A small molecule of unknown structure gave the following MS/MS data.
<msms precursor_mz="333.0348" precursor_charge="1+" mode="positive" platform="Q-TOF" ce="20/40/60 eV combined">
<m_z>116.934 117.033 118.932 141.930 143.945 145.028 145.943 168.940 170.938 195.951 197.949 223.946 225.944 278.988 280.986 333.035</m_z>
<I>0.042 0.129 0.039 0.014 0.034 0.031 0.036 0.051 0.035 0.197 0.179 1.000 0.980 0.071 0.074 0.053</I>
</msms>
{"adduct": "[M+H]+", "neutral_mass": "332.0273", "fragments": "278.988 C10H8BrN4O+, 223.946 C7H3BrN3O+, 195.951 C6H3BrN3+, 145.028 C7H3N3O+, 117.033 C8H5O+", "formula": "C14H13BrN4O", "rdbe": "10", "name": "6-bromo-N-(cyclopropylmethyl)-N-(prop-2-yn-1-yl)pyrazolo[1,5-a]pyrimidine-3-carboxamide", "smiles": "C#CCN(CC1CC1)C(=O)c1cnn2cc(Br)cnc12"}
